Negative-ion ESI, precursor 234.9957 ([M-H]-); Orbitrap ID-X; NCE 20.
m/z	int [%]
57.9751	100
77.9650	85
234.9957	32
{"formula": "C5H8N4O3S2", "class": "Azoles / Thiadiazoles", "smiles": "S(N)(=O)(=O)c1nn(C)c(=NC(C)=O)s1", "name": "methazolamide"}
